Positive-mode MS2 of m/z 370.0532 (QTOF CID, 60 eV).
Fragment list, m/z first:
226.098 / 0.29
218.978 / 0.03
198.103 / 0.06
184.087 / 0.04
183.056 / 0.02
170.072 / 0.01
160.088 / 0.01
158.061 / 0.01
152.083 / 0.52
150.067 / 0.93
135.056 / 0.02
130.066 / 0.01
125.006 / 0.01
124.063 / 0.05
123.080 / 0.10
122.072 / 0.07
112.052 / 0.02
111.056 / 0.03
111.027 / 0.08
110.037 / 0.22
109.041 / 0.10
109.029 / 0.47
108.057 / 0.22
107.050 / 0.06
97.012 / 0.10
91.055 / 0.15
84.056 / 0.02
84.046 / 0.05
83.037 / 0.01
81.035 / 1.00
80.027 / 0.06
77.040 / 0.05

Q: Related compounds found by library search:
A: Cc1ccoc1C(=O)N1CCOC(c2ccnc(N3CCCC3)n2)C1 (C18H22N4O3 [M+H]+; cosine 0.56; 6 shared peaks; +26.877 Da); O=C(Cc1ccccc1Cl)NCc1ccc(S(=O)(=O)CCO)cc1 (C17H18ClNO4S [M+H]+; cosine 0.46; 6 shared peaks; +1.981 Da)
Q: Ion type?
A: [M+H]+
Q: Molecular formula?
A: C14H15N3O5S2
Q: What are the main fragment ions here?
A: 152.083 C7H10N3O+; 150.067 C7H8N3O+; 109.041 C5H5N2O+; 108.057 C5H6N3+; 97.012 C5H5S+
Q: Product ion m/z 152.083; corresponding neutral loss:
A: C7H6O4S2
Q: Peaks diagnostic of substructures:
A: 77.040 = phenyl
Q: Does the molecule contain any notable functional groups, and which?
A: sulfone, sulfonamide, benzene ring, pyrimidine
Q: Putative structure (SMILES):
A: c1(S(C)(=O)=O)ccccc1S(=O)(=O)N1CCn2c1nc(C)cc2=O
Q: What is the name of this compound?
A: 1-(2-methanesulfonylbenzenesulfonyl)-7-methyl-1H,2H,3H,5H-imidazo[1,2-a]pyrimidin-5-one
